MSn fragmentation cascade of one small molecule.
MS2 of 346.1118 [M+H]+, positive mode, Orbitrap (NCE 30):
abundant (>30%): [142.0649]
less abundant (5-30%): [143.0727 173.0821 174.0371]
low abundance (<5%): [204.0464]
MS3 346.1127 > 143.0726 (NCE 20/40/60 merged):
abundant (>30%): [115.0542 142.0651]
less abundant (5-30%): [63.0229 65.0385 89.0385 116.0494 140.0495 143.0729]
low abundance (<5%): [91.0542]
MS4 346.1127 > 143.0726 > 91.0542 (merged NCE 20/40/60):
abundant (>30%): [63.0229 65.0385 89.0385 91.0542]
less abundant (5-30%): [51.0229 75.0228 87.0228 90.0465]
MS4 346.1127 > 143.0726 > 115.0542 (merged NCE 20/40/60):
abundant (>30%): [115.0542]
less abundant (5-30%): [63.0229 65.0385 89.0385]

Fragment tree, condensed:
C19H16N5S+ -(C9H7N4S)-> C10H9N+ -(CH2N)-> C9H7+
1. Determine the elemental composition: C19H15N5S
2. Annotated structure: Cn1c2ccccc2n2c(SCc3cnc4ccccc4c3)nnc12
